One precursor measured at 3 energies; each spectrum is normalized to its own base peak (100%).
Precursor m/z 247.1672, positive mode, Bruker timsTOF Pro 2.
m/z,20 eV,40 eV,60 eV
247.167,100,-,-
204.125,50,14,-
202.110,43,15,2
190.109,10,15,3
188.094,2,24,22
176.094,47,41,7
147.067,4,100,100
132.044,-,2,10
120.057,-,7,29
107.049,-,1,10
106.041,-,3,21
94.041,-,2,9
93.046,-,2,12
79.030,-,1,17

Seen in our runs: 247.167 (C12H19N6+) tops the low-energy scan, 147.067 (C7H7N4+) tops the high-energy scan.
Precursor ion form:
[M+H]+
Which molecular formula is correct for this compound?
C12H18N6
What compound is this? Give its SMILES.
Cc1nc(N2CC(N(C)C)C2)c2cnn(C)c2n1
